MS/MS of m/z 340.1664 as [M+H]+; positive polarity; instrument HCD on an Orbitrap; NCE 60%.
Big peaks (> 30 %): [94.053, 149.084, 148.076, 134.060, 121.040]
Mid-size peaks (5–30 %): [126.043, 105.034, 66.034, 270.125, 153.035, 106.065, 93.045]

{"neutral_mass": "339.1583", "precursor_ion": "C19H22N3O3+", "fragments": "149.084 C9H11NO+; 148.076 C9H10NO+; 134.060 C8H8NO+; 121.040 C6H5N2O+; 94.053 C5H6N2+", "formula": "C19H21N3O3", "rdbe": "11", "smiles": "n1ccc(C(=O)N2CCc3cc(OC)ccc32)cc1NC(=O)C(C)C"}
